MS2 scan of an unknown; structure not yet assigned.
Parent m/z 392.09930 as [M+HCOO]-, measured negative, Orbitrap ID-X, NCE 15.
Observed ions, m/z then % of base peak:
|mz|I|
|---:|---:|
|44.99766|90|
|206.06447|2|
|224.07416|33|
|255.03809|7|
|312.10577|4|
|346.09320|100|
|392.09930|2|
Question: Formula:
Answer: C18H21NO2S2
Question: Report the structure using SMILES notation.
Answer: O=C(CSCc1ccccc1)NCC1(O)CCCc2sccc21
Question: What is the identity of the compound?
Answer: 2-(benzylsulfanyl)-N-[(4-hydroxy-4,5,6,7-tetrahydro-1-benzothiophen-4-yl)methyl]acetamide
